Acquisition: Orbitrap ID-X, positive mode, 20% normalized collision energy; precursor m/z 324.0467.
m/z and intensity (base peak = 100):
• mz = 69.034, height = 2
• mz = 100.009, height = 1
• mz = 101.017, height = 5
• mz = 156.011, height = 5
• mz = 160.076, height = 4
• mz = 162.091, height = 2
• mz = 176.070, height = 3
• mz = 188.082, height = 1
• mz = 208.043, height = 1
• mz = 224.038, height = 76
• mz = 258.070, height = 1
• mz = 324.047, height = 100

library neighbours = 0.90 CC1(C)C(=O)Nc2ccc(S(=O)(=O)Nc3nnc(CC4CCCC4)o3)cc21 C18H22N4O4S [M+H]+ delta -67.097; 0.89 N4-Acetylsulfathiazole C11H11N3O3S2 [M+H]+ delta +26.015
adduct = [M+H]+
candidate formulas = C13H13N3O3S2 (-1.3 ppm), C7H16Cl2FN5O2S (+2.6 ppm), C13H5N7O4 (-2.7 ppm), C15H14ClNO3S (+3.5 ppm), C13H11ClFN5S (-4.2 ppm); 45 CHNOPSFCl formulas within 5 ppm
formula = C13H13N3O3S2
groups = amide, sulfonamide, benzene ring, thiazole
smiles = O=C(Nc1ccc(S(=O)(=O)Nc2nccs2)cc1)C1CC1
